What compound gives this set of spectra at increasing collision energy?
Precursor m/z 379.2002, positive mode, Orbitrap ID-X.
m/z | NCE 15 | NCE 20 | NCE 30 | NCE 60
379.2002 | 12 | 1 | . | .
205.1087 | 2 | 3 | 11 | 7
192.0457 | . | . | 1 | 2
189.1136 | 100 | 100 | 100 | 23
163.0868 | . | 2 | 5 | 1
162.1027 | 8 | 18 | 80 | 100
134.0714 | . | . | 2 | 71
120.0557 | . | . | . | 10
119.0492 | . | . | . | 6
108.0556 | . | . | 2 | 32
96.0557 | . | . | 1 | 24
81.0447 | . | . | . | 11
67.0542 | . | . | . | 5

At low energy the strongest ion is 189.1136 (C10H13N4+), but at high energy 162.1027 (C9H12N3+) outgrows it.
adduct: [M+H]+
fragments: 205.1087 C10H13N4O+; 189.1136 C10H13N4+; 162.1027 C9H12N3+; 134.0714 C7H8N3+; 120.0557 C6H6N3+; 108.0556 C5H6N3+; 96.0557 C4H6N3+; 81.0447 C4H5N2+
formula: C19H22N8O
smiles: Cc1ccc(-c2nnn(CC(=O)NC3CCCN(c4cccnn4)C3)n2)cc1
